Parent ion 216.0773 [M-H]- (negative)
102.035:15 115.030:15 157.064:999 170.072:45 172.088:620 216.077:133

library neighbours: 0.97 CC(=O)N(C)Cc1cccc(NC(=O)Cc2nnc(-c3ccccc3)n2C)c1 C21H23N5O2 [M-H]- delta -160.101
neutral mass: 217.0851
formula: C11H11N3O2
smiles: Cc1nnc(-c2ccc(C(=O)O)cc2)n1C
name: 4-(dimethyl-4H-1,2,4-triazol-3-yl)benzoic acid
instrument: Orbitrap ID-X, MSn scans merged into one pseudo-MS2
collision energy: NCE 20/30/40/60 merged
